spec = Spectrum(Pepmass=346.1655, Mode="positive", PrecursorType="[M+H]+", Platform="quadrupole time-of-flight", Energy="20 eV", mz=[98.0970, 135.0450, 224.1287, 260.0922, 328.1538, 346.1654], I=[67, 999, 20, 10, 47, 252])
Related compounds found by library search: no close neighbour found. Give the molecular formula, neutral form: C19H23NO5. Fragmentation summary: 328.1538 C19H22NO4+; 135.0450 C8H7O2+; 98.0970 C6H12N+. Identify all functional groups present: carboxylic acid, amide, benzene ring. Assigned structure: O=C(O)C1CC(C(=O)N(Cc2ccc3c(c2)OCO3)C2CCCC2)C1. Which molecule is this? (1s,3s)-3-{[(1,3-dioxaindan-5-yl)methyl](cyclopentyl)carbamoyl}cyclobutane-1-carboxylic acid.
